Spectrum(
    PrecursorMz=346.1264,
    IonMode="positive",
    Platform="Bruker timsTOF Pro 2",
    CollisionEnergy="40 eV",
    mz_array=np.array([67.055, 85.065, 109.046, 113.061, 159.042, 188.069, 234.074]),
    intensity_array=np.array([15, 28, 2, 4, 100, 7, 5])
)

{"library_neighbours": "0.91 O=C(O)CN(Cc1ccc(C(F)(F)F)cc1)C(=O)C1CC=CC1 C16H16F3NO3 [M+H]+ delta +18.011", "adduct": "[M+H]+", "candidate_formulas": "C16H18F3NO4 (+1.0 ppm), C14H23N3O3S2 (+3.0 ppm), C11H19ClF3N5O2 (+3.4 ppm), C14H17F6NO2 (+8.0 ppm), C12H14F3N7O2 (+8.7 ppm); 67 CHNOPSFCl formulas within 10 ppm", "formula": "C16H18F3NO4", "fragments": "159.042 C8H6F3+; 85.065 C5H9O+; 67.055 C5H7+", "name": "2-[1-(oxan-3-yl)-N-{[4-(trifluoromethyl)phenyl]methyl}formamido]acetic acid", "smiles": "O=C(O)CN(Cc1ccc(C(F)(F)F)cc1)C(=O)C1CCCOC1"}
